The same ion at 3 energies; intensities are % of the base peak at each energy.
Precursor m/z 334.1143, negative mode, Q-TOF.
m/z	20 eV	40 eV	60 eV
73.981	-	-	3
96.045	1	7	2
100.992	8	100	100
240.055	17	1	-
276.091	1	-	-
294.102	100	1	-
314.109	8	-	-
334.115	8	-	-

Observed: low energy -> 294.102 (C14H17ClN3O2-) base peak; high energy -> 100.992 (C3H2ClN2-) base peak.
Note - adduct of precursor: [M-H]-. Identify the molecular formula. C14H20ClF2N3O2. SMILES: Clc1cnn(CC2CC(O)C(NC(=O)CC(F)(F)CC)C2)c1.
